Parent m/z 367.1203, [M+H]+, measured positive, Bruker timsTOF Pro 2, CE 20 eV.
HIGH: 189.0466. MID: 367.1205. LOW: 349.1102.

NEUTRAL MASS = 366.1128
FORMULA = C19H15FN4O3
FRAGMENTS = 189.0466 C10H6FN2O+
GROUPS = amide, lactam, benzene ring, pyrazole, aryl fluoride
SMILES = CN1C(=O)COc2ccc(NC(=O)c3ccn(-c4ccccc4F)n3)cc21
NAME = 1-(2-fluorophenyl)-N-(4-methyl-3-oxo-3,4-dihydro-2H-1,4-benzoxazin-6-yl)-1H-pyrazole-3-carboxamide
